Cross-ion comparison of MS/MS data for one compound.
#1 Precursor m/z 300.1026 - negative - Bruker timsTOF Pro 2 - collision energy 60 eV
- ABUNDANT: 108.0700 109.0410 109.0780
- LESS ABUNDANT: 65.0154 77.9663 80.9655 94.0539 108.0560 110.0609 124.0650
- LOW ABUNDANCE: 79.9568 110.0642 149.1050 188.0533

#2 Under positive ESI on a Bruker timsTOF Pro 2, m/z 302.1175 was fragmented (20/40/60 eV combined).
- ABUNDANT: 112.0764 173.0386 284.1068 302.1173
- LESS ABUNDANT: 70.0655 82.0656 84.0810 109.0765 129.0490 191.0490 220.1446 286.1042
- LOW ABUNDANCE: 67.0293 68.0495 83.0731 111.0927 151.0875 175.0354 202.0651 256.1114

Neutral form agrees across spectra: 301.1099 from 300.1026 as [M-H]-, 301.1102 from 302.1175 as [M+H]+.
FORMULA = C12H19N3O4S
FRAGMENTS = from the [M-H]- precursor, 110.0609 C6H8NO-, 109.0780 C6H9N2-, 108.0700 C6H8N2-, 94.0539 C5H6N2-, 77.9663 NO2S-
SMILES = CC(C)c1nc(S(=O)(=O)N2CCCC(C(=O)O)C2)c[nH]1
